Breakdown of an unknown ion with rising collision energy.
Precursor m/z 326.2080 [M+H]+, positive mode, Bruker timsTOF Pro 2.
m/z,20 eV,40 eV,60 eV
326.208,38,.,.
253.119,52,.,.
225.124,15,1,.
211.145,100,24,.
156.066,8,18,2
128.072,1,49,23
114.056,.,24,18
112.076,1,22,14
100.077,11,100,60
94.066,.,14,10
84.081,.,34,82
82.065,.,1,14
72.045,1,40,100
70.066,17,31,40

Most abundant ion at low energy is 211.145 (C11H19N2O2+); at high energy it is 72.045 (C3H6NO+).
fragments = 253.119 C12H17N2O4+, 225.124 C11H17N2O3+, 211.145 C11H19N2O2+, 156.066 C7H10NO3+, 128.072 C6H10NO2+, 114.056 C5H8NO2+, 112.076 C6H10NO+, 100.077 C5H10NO+
formula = C16H27N3O4
smiles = CCN(CC)C(=O)N1CCCC(C(=O)N(CC(=O)O)C2CC2)C1
